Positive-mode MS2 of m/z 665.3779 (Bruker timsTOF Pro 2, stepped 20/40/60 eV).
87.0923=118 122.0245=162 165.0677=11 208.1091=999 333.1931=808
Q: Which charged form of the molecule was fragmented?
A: [2M+H]+
Q: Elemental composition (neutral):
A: C17H24N4O3
Q: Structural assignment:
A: O=C(NC1CCCCC1)N1CCN(C(=O)c2ccc(O)nc2)CC1
